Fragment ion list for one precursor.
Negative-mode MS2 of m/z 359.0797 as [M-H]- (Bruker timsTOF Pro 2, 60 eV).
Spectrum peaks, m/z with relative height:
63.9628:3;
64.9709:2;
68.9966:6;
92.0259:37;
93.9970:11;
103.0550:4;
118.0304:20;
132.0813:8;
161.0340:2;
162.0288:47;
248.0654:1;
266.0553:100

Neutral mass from [M-H]-: 359.0797 + 1.0073 = 360.0870 Da.
Searched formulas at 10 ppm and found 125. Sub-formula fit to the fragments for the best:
C14H15F3N4O2S +0.5 ppm, 100%
C15H19F2N2O2PS -0.9 ppm, 100%
C12H12N10O2S +1.2 ppm, 100%
C17H17N2O5P -1.5 ppm, 98%
C11H16F4N4O3S -2.6 ppm, 100%
Explained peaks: C14H15F3N4O2S ties C12H12N10O2S. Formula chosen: C14H15F3N4O2S (+0.5 ppm, RDBE 8).
Main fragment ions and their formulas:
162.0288 C5H3F3N3-, loss of C9H11NO2S
103.0550 C8H7-, loss of C6H7F3N4O2S
93.9970 CH4NO2S-, loss of C13H10F3N3
92.0259 C4H2N3-, loss of C10H12F3NO2S
68.9966 CF3-, loss of C13H14N4O2S
It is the C14H15F3N4O2S compound drawn as CNS(=O)(=O)c1ccc(C(C)Nc2nccc(C(F)(F)F)n2)cc1.
